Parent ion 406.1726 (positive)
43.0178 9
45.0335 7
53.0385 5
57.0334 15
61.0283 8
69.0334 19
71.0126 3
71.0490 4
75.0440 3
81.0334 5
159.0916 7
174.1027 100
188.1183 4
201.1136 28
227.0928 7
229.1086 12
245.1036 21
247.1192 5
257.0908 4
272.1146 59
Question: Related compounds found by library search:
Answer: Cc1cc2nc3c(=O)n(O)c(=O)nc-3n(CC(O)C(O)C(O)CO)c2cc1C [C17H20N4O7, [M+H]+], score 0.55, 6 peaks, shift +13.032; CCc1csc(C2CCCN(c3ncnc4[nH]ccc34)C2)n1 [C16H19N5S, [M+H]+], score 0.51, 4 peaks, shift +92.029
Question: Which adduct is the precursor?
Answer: [M+H]+
Question: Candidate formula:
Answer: C18H23N5O6
Question: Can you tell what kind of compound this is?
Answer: Organoheterocyclic compounds / Pteridines and derivatives
Question: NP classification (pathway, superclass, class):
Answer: Alkaloids / Pseudoalkaloids
Question: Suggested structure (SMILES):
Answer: Cc1cc2nc3c(=O)[nH]c(=O)nc-3n(CC(O)C(O)C(O)CO)c2cc1N(C)C
Question: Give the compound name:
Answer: Roseoflavin
Question: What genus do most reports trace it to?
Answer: Streptomyces
Question: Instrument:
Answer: Orbitrap ID-X
Question: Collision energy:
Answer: NCE 60
